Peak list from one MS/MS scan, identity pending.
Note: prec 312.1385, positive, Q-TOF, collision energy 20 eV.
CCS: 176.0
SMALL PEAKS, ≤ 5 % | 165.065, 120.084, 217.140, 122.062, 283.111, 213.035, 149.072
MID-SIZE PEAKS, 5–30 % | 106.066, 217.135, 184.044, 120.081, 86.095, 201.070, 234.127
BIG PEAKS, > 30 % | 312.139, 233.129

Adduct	[M+H]+
Formula	C14H21N3O3S
Smiles	C(NC(=O)NCC1CCC1)c1ccc(S(=O)(=O)NC)cc1
